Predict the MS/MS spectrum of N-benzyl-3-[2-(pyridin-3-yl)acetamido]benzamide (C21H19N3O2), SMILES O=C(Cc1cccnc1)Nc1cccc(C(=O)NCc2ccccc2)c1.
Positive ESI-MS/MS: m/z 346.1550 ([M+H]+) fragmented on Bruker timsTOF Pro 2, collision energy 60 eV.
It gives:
- Intense (over 30%): 91.055 [C7H7+]
- Moderate (5 to 30%): 65.039; 92.050 [C6H6N+]; 93.058 [C6H7N+]; 120.045 [C7H6NO+]; 129.071; 156.081
- Faint (up to 5%): 166.065; 167.073; 183.092 [C12H11N2+]; 184.076; 211.086 [C13H11N2O+]
Collision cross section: 181.3
